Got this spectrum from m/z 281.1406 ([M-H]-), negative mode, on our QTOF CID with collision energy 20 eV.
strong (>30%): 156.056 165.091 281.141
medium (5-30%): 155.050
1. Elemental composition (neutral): C16H18N4O
2. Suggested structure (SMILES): N(Cc1cccc(C#N)c1)c1nnc(C2CCCCC2)o1
3. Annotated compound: 3-{[(5-cyclohexyl-1,3,4-oxadiazol-2-yl)amino]methyl}benzonitrile
